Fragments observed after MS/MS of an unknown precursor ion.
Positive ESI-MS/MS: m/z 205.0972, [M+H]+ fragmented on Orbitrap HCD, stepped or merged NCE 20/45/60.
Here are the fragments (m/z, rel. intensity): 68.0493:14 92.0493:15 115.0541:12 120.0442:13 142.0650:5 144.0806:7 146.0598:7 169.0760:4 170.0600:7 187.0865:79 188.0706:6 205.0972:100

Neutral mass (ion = [M+H]+): 205.0972 - 1.0073 = 204.0899 Da.
5 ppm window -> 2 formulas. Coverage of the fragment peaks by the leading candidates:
C11H12N2O2 +0.2 ppm, 93%
C6H13ClN6 +4.4 ppm, 8%
m/z 187.0865 cannot arise from C6H13ClN6, but from C11H12N2O2 it is readily C11H11N2O+.
Record: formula C11H12N2O2; mass accuracy +0.2 ppm; RDBE 7; chosen by fragment support.
Going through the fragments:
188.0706 C11H10NO2+, loss of ammonia (H3N)
187.0865 C11H11N2O+, loss of water (H2O)
170.0600 C11H8NO+, loss of H5NO
169.0760 C11H9N2+, loss of two waters (H4O2)
142.0650 C10H8N+, loss of CH5NO2
Predicted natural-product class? Alkaloids; Anthranilic acid alkaloids
On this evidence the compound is Pegamine (C11H12N2O2), SMILES C(CO)Cc1nc(O)c2ccccc2n1.
